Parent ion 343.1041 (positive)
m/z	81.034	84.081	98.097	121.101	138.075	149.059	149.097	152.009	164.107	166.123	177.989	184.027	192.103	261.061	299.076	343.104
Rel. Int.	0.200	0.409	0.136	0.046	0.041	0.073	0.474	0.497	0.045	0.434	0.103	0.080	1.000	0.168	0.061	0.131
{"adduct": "[M+H]+", "neutral_mass": "342.0962", "candidate_formulas": "C12H19FO10 (+1.7 ppm), C14H16F2N4O2S (+1.8 ppm), C15H17F2N2O3P (+6.8 ppm), C9H19FN6O3S2 (+7.1 ppm); 91 CHNOPSFCl formulas within 10 ppm", "formula": "C14H16F2N4O2S", "rdbe": "8", "smiles": "c1(NC(=O)N2CCC(C)CC2c2ccco2)nnc(C(F)F)s1", "instrument": "Bruker timsTOF Pro 2", "collision_energy": "20 eV", "ccs": "171.9"}
